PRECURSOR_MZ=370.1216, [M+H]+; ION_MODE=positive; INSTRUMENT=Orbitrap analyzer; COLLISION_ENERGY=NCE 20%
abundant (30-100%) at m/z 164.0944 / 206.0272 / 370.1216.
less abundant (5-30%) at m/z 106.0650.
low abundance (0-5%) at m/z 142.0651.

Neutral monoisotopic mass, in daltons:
369.1147
What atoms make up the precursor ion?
C19H20N3O3S+
Label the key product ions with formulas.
206.0272 C10H8NO2S+; 164.0944 C9H12N2O+; 106.0650 C7H8N+
Identify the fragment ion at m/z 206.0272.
C10H8NO2S+
Interpret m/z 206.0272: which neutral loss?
C9H12N2O
Identify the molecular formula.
C19H19N3O3S
double_bond_equivalents:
12
Substructures:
amide, aniline nitrogen, sulfonamide, benzene ring, pyridine
Top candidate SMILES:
CNC(=O)Cc1ccc(NS(=O)(=O)c2c(C)ccc3cccnc23)cc1
